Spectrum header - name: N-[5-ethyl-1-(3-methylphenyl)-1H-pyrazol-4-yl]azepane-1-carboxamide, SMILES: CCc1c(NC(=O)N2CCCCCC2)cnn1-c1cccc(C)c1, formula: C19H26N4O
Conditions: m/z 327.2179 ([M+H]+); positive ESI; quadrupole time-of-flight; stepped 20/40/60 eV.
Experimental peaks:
# MAJOR, over 30%
228.1146 [C13H14N3O+], 327.2188 [C19H27N4O+]
# MODERATE, 5 to 30%
200.0944, 213.0907 [C12H11N3O+]
# MINOR, up to 5%
100.1131 [C6H14N+]
Collision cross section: 187.4
